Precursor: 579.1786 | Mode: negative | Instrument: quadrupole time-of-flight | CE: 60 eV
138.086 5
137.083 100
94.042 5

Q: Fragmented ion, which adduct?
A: [2M-H]-
Q: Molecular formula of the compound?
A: C14H15ClN4O
Q: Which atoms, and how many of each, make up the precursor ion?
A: C28H29Cl2N8O2-
Q: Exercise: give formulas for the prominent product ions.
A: 137.083 C6H9N4-, 94.042 C4H4N3-
Q: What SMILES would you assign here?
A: c1cc(CC(=O)N2CCC(c3nnc[nH]3)C2)ccc1Cl
